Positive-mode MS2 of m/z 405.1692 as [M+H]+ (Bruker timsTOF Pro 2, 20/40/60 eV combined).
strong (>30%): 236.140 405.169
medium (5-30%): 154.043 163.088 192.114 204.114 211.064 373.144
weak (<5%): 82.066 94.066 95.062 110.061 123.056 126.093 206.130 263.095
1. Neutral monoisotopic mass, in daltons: 404.1615
2. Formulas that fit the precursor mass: C20H25ClN4O3 (+1.0 ppm), C16H21ClN10O (+7.6 ppm), C19H30FO4PS (+8.1 ppm); 142 CHNOPSFCl formulas within 10 ppm
3. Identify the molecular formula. C20H25ClN4O3
4. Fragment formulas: 373.144 C19H22ClN4O2+, 236.140 C12H18N3O2+, 211.064 C10H12ClN2O+, 204.114 C11H14N3O+, 154.043 C8H9ClN+
5. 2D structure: COC1(c2nc(C3CC3)no2)CCN(CC(=O)Nc2cccc(Cl)c2C)CC1
